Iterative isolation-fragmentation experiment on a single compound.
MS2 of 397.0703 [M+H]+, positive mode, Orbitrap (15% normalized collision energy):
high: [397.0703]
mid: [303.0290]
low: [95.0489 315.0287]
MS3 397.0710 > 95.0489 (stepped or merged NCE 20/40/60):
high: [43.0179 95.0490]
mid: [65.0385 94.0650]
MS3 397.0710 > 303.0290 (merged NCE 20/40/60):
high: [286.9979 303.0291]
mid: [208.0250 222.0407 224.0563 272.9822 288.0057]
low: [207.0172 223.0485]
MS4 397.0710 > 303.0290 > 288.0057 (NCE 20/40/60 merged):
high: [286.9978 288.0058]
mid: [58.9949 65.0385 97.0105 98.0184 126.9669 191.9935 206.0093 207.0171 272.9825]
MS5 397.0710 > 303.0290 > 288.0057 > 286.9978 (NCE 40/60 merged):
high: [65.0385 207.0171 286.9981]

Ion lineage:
C17H21N2O3S3+ -(C11H14N2O2S3)-> C6H7O+
C17H21N2O3S3+ -(C6H6O)-> C11H15N2O2S3+ -(CH3)-> C10H12N2O2S3+ -(H)-> C10H11N2O2S3+
Which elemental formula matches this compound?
C17H20N2O3S3
Molecule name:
4-(4-tert-butyl-1,3-thiazol-2-yl)-N-[(5-methylfuran-2-yl)methyl]thiophene-2-sulfonamide
Structure, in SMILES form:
CC(C)(C)c1csc(-c2csc(S(=O)(=O)NCc3ccc(C)o3)c2)n1
